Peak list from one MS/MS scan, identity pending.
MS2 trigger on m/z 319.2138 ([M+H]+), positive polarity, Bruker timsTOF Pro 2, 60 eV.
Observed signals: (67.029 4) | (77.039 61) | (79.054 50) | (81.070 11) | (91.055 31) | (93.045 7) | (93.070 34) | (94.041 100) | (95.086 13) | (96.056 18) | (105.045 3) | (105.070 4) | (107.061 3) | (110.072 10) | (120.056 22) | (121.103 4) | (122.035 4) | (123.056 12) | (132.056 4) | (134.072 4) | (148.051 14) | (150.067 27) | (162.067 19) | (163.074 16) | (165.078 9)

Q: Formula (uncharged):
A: C17H26N4O2
Q: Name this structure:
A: 3-amino-N-{3-ethoxyspiro[3.5]nonan-1-yl}-N-methylpyrazine-2-carboxamide
Q: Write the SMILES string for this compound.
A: CCOC1CC(N(C)C(=O)c2nccnc2N)C12CCCCC2
